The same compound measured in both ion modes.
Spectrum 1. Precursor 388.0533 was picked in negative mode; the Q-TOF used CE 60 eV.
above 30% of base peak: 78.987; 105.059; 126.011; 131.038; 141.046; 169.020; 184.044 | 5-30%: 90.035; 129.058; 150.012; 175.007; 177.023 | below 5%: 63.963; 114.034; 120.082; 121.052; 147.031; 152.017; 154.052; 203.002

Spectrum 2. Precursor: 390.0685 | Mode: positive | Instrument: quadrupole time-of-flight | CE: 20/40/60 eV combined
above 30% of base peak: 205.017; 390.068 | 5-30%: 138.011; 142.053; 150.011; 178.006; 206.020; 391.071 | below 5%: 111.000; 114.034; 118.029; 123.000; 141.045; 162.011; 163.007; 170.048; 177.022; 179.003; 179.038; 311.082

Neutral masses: 389.0606 from 388.0533 as [M-H]-, 389.0612 from 390.0685 as [M+H]+.
FORMULA: C18H16ClN3O3S
FRAGMENTS: from the [M+H]+ precursor, 205.017 C10H6ClN2O+; 179.038 C9H8ClN2+; 177.022 C9H6ClN2+; 111.000 C6H4Cl+
SMILES: Cc1c(NC(=O)c2cnn(-c3ccccc3Cl)c2)cccc1S(C)(=O)=O
